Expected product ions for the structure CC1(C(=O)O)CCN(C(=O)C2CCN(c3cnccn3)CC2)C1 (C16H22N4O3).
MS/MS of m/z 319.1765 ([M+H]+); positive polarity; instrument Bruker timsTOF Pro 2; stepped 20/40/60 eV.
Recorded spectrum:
peak 319.177 / 999 = C16H23N4O3+ | peak 224.129 / 28 = C12H18NO3+ | peak 190.098 / 681 = C10H12N3O+ | peak 172.088 / 36 = C10H10N3+ | peak 162.103 / 322 = C9H12N3+ | peak 160.088 / 46 = C9H10N3+ | peak 134.072 / 126 = C7H8N3+ | peak 130.087 / 37 = C6H12NO2+ | peak 112.077 / 28 = C6H10NO+ | peak 108.056 / 376 = C5H6N3+ | peak 84.082 / 26 = C5H10N+ | peak 79.030 / 46 = C4H3N2+
